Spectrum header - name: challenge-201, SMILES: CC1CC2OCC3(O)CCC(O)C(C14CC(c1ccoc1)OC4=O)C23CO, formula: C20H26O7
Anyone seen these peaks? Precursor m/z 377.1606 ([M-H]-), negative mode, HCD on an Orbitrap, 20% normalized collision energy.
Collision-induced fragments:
+++, above 30% of base peak: 267.1377, 285.1487, 329.1377, 377.1587. ++, 5-30%: 44.9979, 101.0605.
